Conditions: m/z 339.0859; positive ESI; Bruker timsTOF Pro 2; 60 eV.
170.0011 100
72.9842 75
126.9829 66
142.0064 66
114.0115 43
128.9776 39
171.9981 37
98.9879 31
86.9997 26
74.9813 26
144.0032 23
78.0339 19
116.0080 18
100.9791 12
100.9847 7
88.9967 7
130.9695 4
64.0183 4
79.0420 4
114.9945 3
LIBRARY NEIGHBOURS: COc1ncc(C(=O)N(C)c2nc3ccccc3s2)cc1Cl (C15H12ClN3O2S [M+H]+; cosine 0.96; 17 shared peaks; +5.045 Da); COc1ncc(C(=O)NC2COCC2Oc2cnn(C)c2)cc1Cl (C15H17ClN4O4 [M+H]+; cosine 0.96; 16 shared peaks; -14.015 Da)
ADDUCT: [M+H]+
FORMULA: C14H15ClN4O4
RDBE: 9
SMILES: COc1ncc(C(=O)NC2COCC2Oc2cn[nH]c2)cc1Cl
